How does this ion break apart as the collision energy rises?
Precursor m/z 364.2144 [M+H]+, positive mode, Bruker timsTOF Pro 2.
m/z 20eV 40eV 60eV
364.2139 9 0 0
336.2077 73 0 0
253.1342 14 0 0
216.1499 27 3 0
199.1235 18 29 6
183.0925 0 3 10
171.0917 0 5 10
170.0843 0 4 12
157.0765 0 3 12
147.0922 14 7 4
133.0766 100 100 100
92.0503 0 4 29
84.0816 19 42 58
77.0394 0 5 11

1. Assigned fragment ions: 336.2077 C21H26N3O+; 253.1342 C16H17N2O+; 216.1499 C13H18N3+; 199.1235 C13H15N2+; 171.0917 C11H11N2+; 170.0843 C11H10N2+; 157.0765 C10H9N2+; 147.0922 C9H11N2+
2. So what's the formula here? C21H25N5O
3. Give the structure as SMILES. C#CCCC1(CCC(=O)N2CCCCC2c2nc3ccccc3n2C)N=N1
